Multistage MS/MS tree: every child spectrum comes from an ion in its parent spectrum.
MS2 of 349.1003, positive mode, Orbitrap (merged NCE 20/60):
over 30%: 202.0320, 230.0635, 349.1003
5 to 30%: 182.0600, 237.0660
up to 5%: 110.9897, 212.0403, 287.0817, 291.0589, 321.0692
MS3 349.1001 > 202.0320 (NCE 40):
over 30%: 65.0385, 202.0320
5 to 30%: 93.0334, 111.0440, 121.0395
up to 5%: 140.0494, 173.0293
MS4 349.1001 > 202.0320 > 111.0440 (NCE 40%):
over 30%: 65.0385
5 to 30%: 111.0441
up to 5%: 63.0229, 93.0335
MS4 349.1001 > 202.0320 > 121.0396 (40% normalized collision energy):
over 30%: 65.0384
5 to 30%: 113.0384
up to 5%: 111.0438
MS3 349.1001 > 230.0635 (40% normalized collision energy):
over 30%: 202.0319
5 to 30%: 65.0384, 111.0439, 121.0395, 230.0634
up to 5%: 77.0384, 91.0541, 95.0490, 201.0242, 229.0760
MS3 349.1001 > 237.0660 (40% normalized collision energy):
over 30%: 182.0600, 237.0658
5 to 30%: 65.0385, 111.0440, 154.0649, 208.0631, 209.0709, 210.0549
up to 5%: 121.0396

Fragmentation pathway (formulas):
C20H17N2O2S+ -(C6H8S)-> C14H9N2O2+
Question: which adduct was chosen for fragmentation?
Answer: [M+H]+
Question: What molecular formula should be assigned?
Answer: C20H16N2O2S
Question: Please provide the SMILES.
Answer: CCOc1ccc(-n2c(-c3cccs3)nc3ccccc3c2=O)cc1
